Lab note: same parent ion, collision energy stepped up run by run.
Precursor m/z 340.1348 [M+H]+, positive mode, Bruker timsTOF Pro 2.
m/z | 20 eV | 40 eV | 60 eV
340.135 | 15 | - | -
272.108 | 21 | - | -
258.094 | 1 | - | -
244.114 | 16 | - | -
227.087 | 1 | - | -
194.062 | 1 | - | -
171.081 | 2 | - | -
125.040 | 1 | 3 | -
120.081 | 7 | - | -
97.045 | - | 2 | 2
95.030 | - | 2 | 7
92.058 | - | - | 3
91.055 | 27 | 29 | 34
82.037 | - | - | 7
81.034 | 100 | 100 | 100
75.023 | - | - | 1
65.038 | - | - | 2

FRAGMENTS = 272.108 C16H15FNO2+, 244.114 C15H15FNO+, 91.055 C7H7+, 81.034 C5H5O+
FORMULA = C20H18FNO3
SMILES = O=C(COc1ccc(F)cc1)N(Cc1ccccc1)Cc1ccco1
NAME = N-benzyl-2-(4-fluorophenoxy)-N-[(furan-2-yl)methyl]acetamide
